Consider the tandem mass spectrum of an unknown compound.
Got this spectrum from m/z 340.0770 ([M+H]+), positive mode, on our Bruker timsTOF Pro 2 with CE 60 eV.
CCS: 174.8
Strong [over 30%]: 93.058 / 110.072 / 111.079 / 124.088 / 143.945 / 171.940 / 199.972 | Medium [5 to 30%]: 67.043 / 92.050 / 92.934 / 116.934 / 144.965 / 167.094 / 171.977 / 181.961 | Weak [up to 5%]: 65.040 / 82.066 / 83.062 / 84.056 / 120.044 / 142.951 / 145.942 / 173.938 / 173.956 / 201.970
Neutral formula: C13H18BrN5O. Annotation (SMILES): CCn1cc(Br)cc1C(=O)NCC(C)c1nncn1C.
